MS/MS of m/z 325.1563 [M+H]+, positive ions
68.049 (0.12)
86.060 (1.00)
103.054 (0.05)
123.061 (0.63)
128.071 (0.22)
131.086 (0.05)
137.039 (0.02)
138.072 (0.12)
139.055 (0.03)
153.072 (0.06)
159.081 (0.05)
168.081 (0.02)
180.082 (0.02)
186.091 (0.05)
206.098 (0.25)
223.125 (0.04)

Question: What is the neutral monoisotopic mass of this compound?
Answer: 324.1485
Question: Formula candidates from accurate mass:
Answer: C16H21FN2O4 (+1.5 ppm), C13H26Cl2N4O (+2.0 ppm), C10H25N6O2PS (-2.2 ppm), C14H26F2N2S2 (-4.7 ppm), C16H24ClF3O (+6.9 ppm); 41 CHNOPSFCl formulas within 10 ppm
Question: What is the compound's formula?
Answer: C16H21FN2O4
Question: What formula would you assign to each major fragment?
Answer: 206.098 C12H13FNO+; 153.072 C9H10FO+; 138.072 C8H9FN+; 128.071 C6H10NO2+; 123.061 C8H8F+; 103.054 C8H7+; 86.060 C4H8NO+; 68.049 C4H6N+
Question: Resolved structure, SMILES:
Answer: COCc1cc(CNC(=O)C2CC(O)CN2C(C)=O)ccc1F
Question: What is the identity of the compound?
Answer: (2R,4R)-1-acetyl-N-{[4-fluoro-3-(methoxymethyl)phenyl]methyl}-4-hydroxypyrrolidine-2-carboxamide
Question: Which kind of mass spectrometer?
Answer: Bruker timsTOF Pro 2
Question: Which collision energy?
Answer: 40 eV
Question: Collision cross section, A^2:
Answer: 167.5
